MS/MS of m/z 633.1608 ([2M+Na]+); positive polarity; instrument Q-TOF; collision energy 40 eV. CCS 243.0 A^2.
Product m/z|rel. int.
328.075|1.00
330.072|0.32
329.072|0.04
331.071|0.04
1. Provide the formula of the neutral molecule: C13H20ClNO3S
2. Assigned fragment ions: 328.075 C13H20ClNNaO3S+
